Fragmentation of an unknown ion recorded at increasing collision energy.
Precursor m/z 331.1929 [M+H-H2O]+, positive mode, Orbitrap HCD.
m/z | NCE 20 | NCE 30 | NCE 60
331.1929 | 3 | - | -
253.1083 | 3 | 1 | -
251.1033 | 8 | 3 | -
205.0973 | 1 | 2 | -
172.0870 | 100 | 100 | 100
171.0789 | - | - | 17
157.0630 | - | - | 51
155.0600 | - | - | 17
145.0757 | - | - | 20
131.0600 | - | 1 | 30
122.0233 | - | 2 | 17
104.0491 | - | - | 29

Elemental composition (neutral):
C21H24N4O
Structure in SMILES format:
Cn1cc(CNCC2(O)CCCc3ccccc32)c(-c2ccncc2)n1
